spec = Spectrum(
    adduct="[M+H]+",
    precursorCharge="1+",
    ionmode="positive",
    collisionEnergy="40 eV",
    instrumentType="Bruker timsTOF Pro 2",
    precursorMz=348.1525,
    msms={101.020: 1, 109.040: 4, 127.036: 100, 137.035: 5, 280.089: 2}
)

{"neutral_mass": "347.1445", "formula": "C18H19F2N3O2", "fragments": "137.035 C6H5N2O2+; 127.036 C7H5F2+; 109.040 C5H5N2O+", "groups": "amide; methoxy; benzene ring; aryl fluoride", "smiles": "c1(F)ccc(F)c(CN(C(=O)c2ccc(OC)nn2)C2CCCC2)c1"}
